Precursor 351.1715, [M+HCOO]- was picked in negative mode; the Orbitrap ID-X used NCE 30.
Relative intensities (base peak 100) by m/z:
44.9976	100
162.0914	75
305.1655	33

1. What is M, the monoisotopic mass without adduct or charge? 306.1732
2. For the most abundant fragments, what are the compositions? 305.1655 C20H21N2O-
3. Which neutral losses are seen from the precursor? CH2O2 (formic acid from the adduct) to 305.1655
4. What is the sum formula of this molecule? C20H22N2O
5. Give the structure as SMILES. Cc1cc2cc(CNC(=O)CCCc3ccccc3)ccc2[nH]1
